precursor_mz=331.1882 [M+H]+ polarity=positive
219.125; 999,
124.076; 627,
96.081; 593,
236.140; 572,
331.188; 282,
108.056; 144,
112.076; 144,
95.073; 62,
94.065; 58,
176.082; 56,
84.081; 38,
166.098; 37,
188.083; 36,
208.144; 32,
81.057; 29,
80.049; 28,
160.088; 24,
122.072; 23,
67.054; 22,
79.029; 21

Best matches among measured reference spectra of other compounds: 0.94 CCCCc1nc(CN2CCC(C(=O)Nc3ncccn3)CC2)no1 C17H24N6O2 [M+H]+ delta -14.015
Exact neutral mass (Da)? 330.1804
Formula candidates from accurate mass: C16H22N6O2 (+1.5 ppm), C11H23ClN10 (+4.1 ppm), C18H28F2OS (-6.0 ppm); 36 CHNOPSFCl formulas within 10 ppm
Predicted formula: C16H22N6O2
Proposed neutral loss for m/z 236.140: C4H5N3
Any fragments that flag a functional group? 84.081 = tetrahydropyridinium (piperidine type)
Resolved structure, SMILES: n1cccnc1NC(=O)C1CCN(Cc2noc(CCC)n2)CC1
MS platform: Bruker timsTOF Pro 2
CE: 20/40/60 eV combined
CCS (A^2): 182.2
